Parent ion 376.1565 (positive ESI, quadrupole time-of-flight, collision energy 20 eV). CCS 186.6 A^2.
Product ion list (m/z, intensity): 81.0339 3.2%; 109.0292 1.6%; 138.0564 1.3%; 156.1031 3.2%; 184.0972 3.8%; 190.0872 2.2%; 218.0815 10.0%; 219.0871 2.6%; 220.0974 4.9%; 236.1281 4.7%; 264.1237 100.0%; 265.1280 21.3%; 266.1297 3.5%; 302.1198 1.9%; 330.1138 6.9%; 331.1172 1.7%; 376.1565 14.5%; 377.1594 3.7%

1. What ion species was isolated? [M+H]+
2. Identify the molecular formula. C20H22FNO5
3. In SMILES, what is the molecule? CCOC(=O)C1CCCN(C(=O)c2ccc(COc3ccc(F)cc3)o2)C1
